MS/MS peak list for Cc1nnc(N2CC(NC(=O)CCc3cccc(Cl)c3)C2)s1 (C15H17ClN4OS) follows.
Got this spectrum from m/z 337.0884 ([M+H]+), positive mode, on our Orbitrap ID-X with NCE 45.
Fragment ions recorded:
56.0491 (11) [C3H6N+]
95.0600 (13) [C5H7N2+]
113.0164 (14) [C4H5N2S+]
116.0272 (24) [C3H6N3S+]
128.0273 (18) [C4H6N3S+]
139.0305 (36) [C8H8Cl+]
154.0429 (100) [C6H8N3S+]
171.0696 (93) [C6H11N4S+]
